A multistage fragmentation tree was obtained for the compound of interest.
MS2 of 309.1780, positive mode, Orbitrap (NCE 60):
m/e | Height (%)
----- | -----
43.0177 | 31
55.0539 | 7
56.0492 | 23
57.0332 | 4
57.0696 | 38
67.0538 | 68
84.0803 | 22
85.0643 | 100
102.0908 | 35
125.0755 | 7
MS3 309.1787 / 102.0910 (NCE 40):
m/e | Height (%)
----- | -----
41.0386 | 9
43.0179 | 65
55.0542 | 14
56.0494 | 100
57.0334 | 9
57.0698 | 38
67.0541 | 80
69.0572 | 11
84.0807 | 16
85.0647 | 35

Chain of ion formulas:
C14H24F3N2O2+, minus C9H12F3NO gives C5H12NO+
ADDUCT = [M+H]+
FORMULA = C14H23F3N2O2
SMILES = O=C(NCC1CCCC(C(F)(F)F)C1)NCC1CCCO1
